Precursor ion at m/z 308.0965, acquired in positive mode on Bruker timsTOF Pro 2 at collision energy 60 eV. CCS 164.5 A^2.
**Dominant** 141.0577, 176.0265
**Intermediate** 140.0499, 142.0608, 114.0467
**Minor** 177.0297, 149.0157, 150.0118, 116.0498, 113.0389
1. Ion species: [M+H]+
2. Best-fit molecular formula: C15H15ClFN3O
3. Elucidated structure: c1(CN2CC(F)CC2C(N)=O)cc(Cl)cc2cccnc12
